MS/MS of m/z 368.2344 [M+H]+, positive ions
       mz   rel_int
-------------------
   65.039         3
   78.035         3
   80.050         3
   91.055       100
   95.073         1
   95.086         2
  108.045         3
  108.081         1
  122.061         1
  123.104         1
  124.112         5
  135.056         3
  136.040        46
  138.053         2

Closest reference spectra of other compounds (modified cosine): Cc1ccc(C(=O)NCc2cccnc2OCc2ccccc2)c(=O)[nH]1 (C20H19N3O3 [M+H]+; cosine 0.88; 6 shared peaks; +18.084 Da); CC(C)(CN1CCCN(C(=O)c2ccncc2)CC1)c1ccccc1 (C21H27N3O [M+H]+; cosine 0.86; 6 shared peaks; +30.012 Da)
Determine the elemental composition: C22H29N3O2
Annotate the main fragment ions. 136.040 C7H6NO2+; 124.112 C8H14N+; 91.055 C7H7+
m/z 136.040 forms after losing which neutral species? C15H24N2
Can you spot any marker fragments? 91.055 = benzyl/tropylium
What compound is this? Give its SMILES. C(c1ccccc1)N1CCC(CC)(CNC(=O)c2cccn(C)c2=O)CC1
Instrument: Bruker timsTOF Pro 2
Energy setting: 60 eV
CCS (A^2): 197.0
